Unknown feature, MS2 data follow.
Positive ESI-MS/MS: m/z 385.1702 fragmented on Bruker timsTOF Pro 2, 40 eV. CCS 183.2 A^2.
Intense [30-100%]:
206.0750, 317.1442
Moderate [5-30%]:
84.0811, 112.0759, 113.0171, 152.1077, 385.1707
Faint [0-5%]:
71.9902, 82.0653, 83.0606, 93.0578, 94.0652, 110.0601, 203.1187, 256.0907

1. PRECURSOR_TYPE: [M+H]+
2. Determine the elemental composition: C20H24N4O2S
3. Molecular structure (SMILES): Cn1ccnc1Sc1ccc(NC(=O)C2CCN(C(=O)C3CC3)CC2)cc1
